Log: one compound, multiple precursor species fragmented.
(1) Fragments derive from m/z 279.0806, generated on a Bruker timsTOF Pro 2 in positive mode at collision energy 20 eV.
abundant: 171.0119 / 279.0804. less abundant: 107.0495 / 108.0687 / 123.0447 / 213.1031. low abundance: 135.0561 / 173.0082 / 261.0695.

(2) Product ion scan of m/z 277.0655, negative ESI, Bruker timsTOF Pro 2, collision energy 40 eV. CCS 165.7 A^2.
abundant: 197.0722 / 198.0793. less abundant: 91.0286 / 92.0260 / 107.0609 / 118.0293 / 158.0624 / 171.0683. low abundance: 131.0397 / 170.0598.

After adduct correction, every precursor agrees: 278.0733 from 279.0806 as [M+H]+; 278.0728 from 277.0655 as [M-H]-.
1. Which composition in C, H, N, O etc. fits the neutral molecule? C13H14N2O3S
2. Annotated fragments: from the [M-H]- precursor, 107.0609 C6H7N2-, 92.0260 C6H4O-, 91.0286 C5H3N2-
3. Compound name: 4-methoxy-N-(4-methylpyridin-2-yl)benzene-1-sulfonamide
4. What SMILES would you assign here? COc1ccc(S(=O)(=O)Nc2cc(C)ccn2)cc1
